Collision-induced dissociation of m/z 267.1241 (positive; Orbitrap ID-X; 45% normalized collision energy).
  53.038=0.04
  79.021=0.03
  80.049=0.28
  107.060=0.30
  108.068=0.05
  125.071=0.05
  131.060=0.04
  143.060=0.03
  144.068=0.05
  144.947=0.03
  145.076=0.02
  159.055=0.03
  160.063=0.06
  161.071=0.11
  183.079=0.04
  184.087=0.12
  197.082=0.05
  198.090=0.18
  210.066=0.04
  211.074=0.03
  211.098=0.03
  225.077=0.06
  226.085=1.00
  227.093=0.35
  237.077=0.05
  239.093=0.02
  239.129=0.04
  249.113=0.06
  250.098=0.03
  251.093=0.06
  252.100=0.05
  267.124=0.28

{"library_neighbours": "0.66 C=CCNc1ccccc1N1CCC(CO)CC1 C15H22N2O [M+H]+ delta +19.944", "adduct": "[M+H]+", "neutral_mass": "266.1168", "candidate_formulas": "C15H14N4O (+0.2 ppm), C7H16ClFN8 (-0.8 ppm), C15H22S2 (+2.0 ppm), C12H23FOS2 (-2.3 ppm); 8 CHNOPSFCl formulas within 5 ppm", "formula": "C15H14N4O", "precursor_ion": "C15H15N4O+", "rdbe": "11", "class": "Organonitrogen compounds / Amines", "np_class": "Alkaloids / Nicotinic acid alkaloids", "smiles": "n1cccc2c1N(C1CC1)c1nccc(C)c1NC2=O", "name": "2-cyclopropyl-7-methyl-2,4,9,15-tetrazatricyclo[9.4.0.03,8]pentadeca-1(15),3(8),4,6,9,11,13-heptaen-10-ol", "reported_from": "Stachybotrys chartarum, Corynandra viscosa"}
